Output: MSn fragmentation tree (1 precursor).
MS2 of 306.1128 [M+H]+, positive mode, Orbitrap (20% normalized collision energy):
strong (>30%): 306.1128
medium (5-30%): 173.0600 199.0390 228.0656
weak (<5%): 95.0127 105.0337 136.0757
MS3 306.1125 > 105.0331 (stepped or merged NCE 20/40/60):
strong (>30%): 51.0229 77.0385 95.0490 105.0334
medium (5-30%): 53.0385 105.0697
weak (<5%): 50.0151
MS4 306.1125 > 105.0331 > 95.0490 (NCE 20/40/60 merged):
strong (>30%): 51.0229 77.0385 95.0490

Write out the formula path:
C19H16NO3+ -(C12H11NO2)-> C7H5O+
{"formula": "C19H15NO3", "name": "5-benzoyl-N-(3-methylphenyl)-2-furamide", "smiles": "Cc1cccc(NC(=O)c2ccc(C(=O)c3ccccc3)o2)c1"}
